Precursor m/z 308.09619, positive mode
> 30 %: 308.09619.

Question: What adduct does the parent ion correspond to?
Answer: [M+H]+
Question: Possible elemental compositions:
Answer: C10H20F3NO2S2 (+0.5 ppm), C16H13N5S (-0.8 ppm), C10H12F3N5O3 (-1.0 ppm), C12H16ClF2N3O2 (-3.2 ppm); 24 CHNOPSFCl formulas within 5 ppm
Question: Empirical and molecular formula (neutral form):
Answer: C16H13N5S
Question: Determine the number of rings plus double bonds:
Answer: 13
Question: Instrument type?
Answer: Orbitrap ID-X
Question: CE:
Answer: NCE 20
